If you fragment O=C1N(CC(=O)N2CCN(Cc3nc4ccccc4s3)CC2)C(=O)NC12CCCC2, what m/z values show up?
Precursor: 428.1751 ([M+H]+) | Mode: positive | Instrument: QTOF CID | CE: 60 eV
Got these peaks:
++ (5–30 %): m/z 293.1615, 264.1347, 238.1196, 167.0823, 148.0223, 110.0605, 98.0842, 96.0812, 82.0653, 70.0654
+++ (> 30 %): m/z 139.0874, 99.0920
